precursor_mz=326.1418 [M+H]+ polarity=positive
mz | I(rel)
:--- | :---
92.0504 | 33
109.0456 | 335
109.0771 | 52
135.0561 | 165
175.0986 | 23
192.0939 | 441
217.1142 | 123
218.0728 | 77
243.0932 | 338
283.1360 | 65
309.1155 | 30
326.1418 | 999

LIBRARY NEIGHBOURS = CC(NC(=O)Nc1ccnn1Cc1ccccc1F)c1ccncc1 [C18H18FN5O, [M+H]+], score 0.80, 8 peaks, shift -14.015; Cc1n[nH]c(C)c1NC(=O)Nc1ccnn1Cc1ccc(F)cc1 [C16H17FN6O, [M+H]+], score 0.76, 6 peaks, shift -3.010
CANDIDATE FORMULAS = C19H20ClN3 (-0.2 ppm), C17H16FN5O (+2.0 ppm), C11H18F3N5O3 (-5.1 ppm); 38 CHNOPSFCl formulas within 10 ppm
FORMULA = C17H16FN5O
PRECURSOR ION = C17H17FN5O+
FRAGMENTS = 192.0939 C10H11FN3+, 135.0561 C7H7N2O+, 109.0456 C7H6F+
DIAGNOSTIC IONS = 109.0456 = fluorobenzyl
SMILES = O=C(NCc1cccnc1)Nc1ccnn1Cc1ccccc1F
NAME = 3-{1-[(2-fluorophenyl)methyl]-1H-pyrazol-5-yl}-1-[(pyridin-3-yl)methyl]urea
INSTRUMENT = Bruker timsTOF Pro 2
COLLISION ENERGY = 20 eV
CCS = 174.3
